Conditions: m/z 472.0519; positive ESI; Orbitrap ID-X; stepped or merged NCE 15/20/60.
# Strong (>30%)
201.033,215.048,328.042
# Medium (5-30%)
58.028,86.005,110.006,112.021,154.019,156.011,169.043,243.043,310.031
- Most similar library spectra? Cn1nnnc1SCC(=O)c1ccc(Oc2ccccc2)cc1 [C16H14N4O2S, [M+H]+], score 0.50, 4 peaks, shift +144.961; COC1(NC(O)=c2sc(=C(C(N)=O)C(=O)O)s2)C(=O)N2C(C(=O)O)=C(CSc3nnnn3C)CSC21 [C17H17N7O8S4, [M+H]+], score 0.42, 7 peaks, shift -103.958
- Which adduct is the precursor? [M+H]+
- From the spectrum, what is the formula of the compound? C15H17N7O5S3
- Which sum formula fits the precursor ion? C15H18N7O5S3+
- Peak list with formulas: 328.042 C12H14N3O4S2+; 215.048 C8H11N2O3S+; 201.033 C7H9N2O3S+
- How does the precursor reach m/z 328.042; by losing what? C3H4N4OS
- Functional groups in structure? carboxylic acid; amide; lactam; methoxy; nitrile; thioether
- Write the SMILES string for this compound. COC1(NC(=O)CSCC#N)C(=O)N2C(C(=O)O)=C(CSc3nnnn3C)CSC21
- Compound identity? cefmetazole
